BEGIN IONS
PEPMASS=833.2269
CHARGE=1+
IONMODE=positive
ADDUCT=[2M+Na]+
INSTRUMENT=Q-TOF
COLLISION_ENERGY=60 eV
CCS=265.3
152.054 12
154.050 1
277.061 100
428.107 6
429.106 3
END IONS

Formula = C19H23N3O3S2
Smiles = Cc1nc2c(s1)C(N(C)S(=O)(=O)c1cccc(C(=O)NC3CC3)c1)CCC2
